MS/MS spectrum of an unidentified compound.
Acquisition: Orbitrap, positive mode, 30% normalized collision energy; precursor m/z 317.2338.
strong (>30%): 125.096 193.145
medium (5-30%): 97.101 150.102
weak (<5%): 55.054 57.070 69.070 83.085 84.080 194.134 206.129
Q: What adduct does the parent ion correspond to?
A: [M+H]+
Q: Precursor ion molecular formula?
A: C18H29N4O+
Q: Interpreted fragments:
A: 193.145 C10H17N4+; 125.096 C8H13O+; 97.101 C7H13+
Q: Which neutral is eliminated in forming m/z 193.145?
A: C8H12O
Q: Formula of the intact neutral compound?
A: C18H28N4O
Q: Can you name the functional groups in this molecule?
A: amide, piperazine, pyrimidine
Q: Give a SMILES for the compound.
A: CC1(C)C(C(=O)N2CCN(c3nc(C)cc(C)n3)CC2)C1(C)C
